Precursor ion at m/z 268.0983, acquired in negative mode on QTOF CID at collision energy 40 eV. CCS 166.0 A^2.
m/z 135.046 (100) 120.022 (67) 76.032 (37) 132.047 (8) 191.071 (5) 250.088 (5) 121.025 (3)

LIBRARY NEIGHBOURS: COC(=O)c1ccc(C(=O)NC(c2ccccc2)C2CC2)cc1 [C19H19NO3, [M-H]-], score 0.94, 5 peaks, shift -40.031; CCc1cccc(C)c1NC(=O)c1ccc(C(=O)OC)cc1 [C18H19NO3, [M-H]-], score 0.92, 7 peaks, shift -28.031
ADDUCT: [M-H]-
CANDIDATE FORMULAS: C16H15NO3 (+1.4 ppm), C8H19N3O5S (+3.8 ppm), C11H15F4NO2 (+6.3 ppm), C10H20ClNO5 (+9.6 ppm); 21 CHNOPSFCl formulas within 10 ppm
FORMULA: C16H15NO3
NAME: methyl 4-[(2-methylphenyl)carbamoyl]benzoate
SMILES: COC(=O)c1ccc(C(=O)Nc2ccccc2C)cc1
